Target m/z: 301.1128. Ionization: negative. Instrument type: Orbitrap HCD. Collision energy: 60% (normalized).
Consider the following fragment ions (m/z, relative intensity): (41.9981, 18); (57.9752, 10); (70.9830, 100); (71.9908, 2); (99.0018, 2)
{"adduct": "[M-H]-", "formula": "C15H18N4OS", "smiles": "Cc1ccc(C)c(C2CCCN2C(=O)Nc2cnns2)c1", "name": "2-(2,5-dimethylphenyl)-N-(1,2,3-thiadiazol-5-yl)pyrrolidine-1-carboxamide"}
